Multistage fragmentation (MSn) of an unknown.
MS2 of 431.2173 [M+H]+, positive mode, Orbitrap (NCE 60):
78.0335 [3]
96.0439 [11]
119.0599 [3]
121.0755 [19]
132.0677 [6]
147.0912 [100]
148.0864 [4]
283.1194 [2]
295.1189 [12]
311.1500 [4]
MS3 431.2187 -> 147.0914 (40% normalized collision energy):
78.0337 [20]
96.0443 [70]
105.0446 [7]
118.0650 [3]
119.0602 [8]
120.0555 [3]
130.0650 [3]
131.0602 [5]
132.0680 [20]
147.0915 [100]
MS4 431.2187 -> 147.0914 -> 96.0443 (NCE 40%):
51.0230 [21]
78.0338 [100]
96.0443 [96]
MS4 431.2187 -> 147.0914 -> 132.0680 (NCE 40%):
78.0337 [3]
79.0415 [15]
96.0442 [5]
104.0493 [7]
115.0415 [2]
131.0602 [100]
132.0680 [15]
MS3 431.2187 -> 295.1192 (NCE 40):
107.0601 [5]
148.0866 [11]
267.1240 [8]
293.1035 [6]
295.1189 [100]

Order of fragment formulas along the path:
C24H27N6O2+ -(C15H16N4O2)-> C9H11N2+ -(CH3)-> C8H8N2+
C24H27N6O2+ -(C8H12N2)-> C16H15N4O2+
1. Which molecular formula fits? C24H26N6O2
2. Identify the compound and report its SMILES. COc1ccc(-c2cc3nc(C)cc(N4CCN(c5ccccn5)CC4)n3n2)cc1OC
